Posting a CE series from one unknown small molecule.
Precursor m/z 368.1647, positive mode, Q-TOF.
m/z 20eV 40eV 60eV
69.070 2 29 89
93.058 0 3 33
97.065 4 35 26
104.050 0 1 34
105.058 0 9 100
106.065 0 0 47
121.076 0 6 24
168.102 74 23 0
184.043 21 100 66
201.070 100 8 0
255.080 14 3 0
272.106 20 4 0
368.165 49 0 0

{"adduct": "[M+H]+", "fragments": "272.106 C11H18N3O3S+; 255.080 C11H15N2O3S+; 184.043 C8H10NO2S+; 168.102 C9H14NO2+; 121.076 C7H9N2+; 106.065 C7H8N+; 105.058 C7H7N+; 104.050 C7H6N+", "formula": "C17H25N3O4S", "smiles": "CS(=O)(=O)Nc1ccccc1CNC(=O)CCNC(=O)C1CCCC1", "name": "3-(cyclopentylformamido)-N-[(2-methanesulfonamidophenyl)methyl]propanamide"}
